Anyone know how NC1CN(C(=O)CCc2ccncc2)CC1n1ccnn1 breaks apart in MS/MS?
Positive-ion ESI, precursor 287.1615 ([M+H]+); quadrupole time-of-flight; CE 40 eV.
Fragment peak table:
{"x": [68.051, 78.035, 83.061, 85.077, 97.077, 106.066, 126.103, 134.061, 203.119], "intensity": [2, 2, 9, 5, 2, 100, 7, 15, 35]}
